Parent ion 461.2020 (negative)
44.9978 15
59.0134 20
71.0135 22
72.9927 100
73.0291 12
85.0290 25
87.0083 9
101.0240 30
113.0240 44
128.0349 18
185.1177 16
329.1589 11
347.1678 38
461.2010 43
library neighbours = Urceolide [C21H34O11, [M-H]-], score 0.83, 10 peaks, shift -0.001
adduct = [M-H]-
candidate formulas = C21H34O11 (-1.8 ppm), C23H34ClF3N2S (+2.0 ppm), C17H30N6O9 (+4.0 ppm), C27H31N2O3P (+4.4 ppm); 100 CHNOPSFCl formulas within 5 ppm
formula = C21H34O11
instrument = Orbitrap ID-X
collision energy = 30% (normalized)
